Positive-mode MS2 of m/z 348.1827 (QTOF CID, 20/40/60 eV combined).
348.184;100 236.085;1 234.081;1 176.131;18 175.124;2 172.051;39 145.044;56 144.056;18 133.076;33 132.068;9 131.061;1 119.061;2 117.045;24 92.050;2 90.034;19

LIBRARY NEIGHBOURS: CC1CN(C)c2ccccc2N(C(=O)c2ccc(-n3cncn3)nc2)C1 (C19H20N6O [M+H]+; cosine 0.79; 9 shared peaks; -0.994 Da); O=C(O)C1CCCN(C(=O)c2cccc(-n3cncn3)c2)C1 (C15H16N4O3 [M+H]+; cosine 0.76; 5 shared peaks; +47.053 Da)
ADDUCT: [M+H]+
CANDIDATE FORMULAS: C9H26FN7O4S (+0.9 ppm), C20H21N5O (+2.3 ppm), C14H25F4NO4 (+9.9 ppm); 39 CHNOPSFCl formulas within 10 ppm
FORMULA: C20H21N5O
PRECURSOR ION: C20H22N5O+
NAME: 3-(propan-2-yl)-1-[3-(1H-1,2,4-triazol-1-yl)benzoyl]-1,2,3,4-tetrahydroquinoxaline
SMILES: CC(C)C1CN(C(=O)c2cccc(-n3cncn3)c2)c2ccccc2N1
